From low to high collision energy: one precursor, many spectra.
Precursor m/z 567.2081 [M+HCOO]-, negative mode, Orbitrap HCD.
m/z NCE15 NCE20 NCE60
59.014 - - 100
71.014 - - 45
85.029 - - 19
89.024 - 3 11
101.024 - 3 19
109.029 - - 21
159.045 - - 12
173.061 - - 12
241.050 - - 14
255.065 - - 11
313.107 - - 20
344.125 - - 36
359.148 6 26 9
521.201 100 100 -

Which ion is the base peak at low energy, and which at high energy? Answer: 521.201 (C26H33O11-) and 59.014 (C2H3O2-), respectively.
Fragments	521.201 C26H33O11-, 359.148 C20H23O6-, 344.125 C19H20O6-, 313.107 C18H17O5-, 255.065 C15H11O4-, 241.050 C14H9O4-, 173.061 C11H9O2-, 159.045 C10H7O2-
Formula	C26H34O11
Class	Lignans, neolignans and related compounds > Lignan glycosides
Np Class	Shikimates and Phenylpropanoids > Lignans
Name	Isolariciresinol 9'-O-glucoside
Smiles	COc1cc(C2c3cc(O)c(OC)cc3CC(CO)C2COC2OC(CO)C(O)C(O)C2O)ccc1O
Reported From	Sedum sarmentosum, Eucalyptus globulus, Myrsine seguinii, among others
